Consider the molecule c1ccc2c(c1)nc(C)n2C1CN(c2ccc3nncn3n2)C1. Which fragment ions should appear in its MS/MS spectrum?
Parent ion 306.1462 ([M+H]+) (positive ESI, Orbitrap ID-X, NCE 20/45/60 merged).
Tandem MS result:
55.018 17
64.018 16
65.038 3
92.049 4
119.060 3
146.046 54
148.061 3
159.091 25
174.077 26
306.146 100
